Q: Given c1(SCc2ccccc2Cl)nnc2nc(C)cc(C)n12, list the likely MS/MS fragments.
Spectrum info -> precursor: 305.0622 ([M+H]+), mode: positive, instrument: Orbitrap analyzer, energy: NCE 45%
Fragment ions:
w (below 5%) | 134.0712,149.0820 [C7H9N4+],269.0855 [C14H13N4S+]
m (5-30%) | 44.9793 [CHS+],180.0463 [C7H8N4S+]
s (above 30% of base peak) | 125.0151 [C7H6Cl+],156.9871 [C7H6ClS+]
